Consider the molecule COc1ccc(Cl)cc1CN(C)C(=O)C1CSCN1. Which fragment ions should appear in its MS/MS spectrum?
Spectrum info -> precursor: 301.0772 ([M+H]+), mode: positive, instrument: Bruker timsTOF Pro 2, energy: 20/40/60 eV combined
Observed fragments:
88.0217:82[C3H6NS+] 89.0387:114[C7H5+] 91.0544:36[C7H7+] 99.0000:73[C5H4Cl+] 125.0157:673[C7H6Cl+] 127.0311:58[C7H8Cl+] 155.0266:999[C8H8ClO+] 186.0684:33[C9H13ClNO+] 301.0779:40[C13H18ClN2O2S+]
